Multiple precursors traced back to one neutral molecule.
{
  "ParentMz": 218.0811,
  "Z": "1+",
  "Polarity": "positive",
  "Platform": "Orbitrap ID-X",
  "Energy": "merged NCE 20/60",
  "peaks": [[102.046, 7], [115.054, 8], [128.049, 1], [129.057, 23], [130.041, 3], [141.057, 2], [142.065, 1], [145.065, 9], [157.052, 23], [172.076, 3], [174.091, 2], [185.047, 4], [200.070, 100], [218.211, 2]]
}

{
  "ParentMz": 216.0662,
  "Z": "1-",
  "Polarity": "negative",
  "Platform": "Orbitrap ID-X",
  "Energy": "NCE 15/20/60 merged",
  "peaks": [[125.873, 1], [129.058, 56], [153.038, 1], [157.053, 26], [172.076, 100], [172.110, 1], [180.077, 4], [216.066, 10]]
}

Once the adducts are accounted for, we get 217.0738 from 218.0811 as [M+H]+; 217.0735 from 216.0662 as [M-H]-.
{"formula": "C12H11NO3", "fragments": "from the [M+H]+ precursor, 200.070 C12H10NO2+, 185.047 C11H7NO2+, 157.052 C10H7NO+, 129.057 C9H7N+", "smiles": "COc1cccc(-c2c[nH]cc2C(=O)O)c1"}
